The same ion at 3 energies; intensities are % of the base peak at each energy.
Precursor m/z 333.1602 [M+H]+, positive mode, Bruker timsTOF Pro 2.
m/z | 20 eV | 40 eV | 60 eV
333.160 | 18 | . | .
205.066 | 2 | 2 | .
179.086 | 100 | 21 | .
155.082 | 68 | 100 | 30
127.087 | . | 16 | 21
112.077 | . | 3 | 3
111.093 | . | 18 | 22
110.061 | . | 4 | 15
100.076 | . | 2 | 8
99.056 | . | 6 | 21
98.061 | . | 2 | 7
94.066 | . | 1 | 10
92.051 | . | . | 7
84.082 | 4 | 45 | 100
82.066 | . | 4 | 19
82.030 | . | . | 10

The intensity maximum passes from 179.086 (C6H15N2O2S+) at low energy to 84.082 (C5H10N+) at high energy.
1. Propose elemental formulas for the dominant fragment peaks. 179.086 C6H15N2O2S+, 155.082 C7H11N2O2+, 127.087 C6H11N2O+, 111.093 C6H11N2+, 110.061 C6H8NO+, 99.056 C4H7N2O+, 84.082 C5H10N+, 82.066 C5H8N+
2. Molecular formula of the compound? C13H24N4O4S
3. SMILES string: O=S(C)(=O)NC1CCN(C(=O)NC2CCCCNC2=O)CC1
